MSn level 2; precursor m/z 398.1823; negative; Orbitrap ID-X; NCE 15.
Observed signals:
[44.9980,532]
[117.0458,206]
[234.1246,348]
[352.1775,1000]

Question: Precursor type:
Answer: [M+HCOO]-
Question: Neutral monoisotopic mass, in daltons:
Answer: 353.1852
Question: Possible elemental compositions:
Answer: C14H23F4N5O (+0.6 ppm), C19H23N5O2 (-3.1 ppm), C16H32FNO2S2 (-5.0 ppm); 18 CHNOPSFCl formulas within 5 ppm
Question: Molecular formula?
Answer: C19H23N5O2
Question: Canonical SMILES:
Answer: O=C(CCn1ccc2cccnc21)NC1CC(Cn2cccn2)CC1O
